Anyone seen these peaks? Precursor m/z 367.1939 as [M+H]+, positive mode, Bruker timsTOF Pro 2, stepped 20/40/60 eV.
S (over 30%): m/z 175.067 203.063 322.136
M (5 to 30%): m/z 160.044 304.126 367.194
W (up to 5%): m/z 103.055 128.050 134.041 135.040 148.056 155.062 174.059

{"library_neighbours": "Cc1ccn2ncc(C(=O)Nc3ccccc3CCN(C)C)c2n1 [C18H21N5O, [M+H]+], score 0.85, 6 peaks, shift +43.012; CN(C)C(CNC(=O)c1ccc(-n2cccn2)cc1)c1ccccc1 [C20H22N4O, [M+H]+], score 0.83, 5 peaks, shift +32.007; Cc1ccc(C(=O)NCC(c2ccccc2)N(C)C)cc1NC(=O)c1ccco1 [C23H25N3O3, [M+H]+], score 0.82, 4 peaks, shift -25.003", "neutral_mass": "366.1856", "formula": "C21H23FN4O", "precursor_ion": "C21H24FN4O+", "smiles": "Cc1nc2cc(F)cc(C(=O)NCC(c3ccccc3)N(C)C)c2nc1C"}
